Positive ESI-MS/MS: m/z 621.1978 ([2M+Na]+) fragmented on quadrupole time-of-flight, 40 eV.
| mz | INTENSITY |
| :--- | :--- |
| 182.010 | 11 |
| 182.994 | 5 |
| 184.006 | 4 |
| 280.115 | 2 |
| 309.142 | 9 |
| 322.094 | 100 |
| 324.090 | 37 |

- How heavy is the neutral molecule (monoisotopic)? 299.1037
- Suggest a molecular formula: C13H18ClN3O3
- What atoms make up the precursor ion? C26H36Cl2N6NaO6+
- What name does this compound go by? 2-[1-(4-chloro-1-methyl-1H-pyrazole-3-amido)cyclohexyl]acetic acid
- SMILES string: Cn1cc(Cl)c(C(=O)NC2(CC(=O)O)CCCCC2)n1
